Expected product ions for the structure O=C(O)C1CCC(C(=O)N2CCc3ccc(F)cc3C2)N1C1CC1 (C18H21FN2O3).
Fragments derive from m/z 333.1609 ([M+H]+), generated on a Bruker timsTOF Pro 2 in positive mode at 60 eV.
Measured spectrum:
strong (>30%): 108.0810 [C7H10N+] 68.0494 [C4H6N+] 80.0494 [C5H6N+] 154.0866 [C8H12NO2+]
medium (5-30%): 93.0571 [C6H7N+] 110.0968 [C7H12N+] 81.0697 [C6H9+] 94.0647 [C6H8N+] 126.0916 [C7H12NO+] 79.0542 [C6H7+] 91.0543 [C7H7+] 123.0609 [C8H8F+]
Collision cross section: 177.8
